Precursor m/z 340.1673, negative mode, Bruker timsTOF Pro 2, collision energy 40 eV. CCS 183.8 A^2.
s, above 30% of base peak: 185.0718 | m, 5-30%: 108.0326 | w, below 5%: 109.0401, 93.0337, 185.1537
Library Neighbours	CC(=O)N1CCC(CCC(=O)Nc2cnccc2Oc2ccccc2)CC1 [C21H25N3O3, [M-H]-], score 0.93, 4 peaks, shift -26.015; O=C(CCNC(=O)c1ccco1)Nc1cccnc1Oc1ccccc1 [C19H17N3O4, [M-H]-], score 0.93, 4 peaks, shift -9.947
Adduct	[M-H]-
Formula	C19H23N3O3
Fragments	185.0718 C11H9N2O-; 108.0326 C5H4N2O-
Smiles	CC(C)(C)CC(=O)NCC(=O)Nc1cnccc1Oc1ccccc1
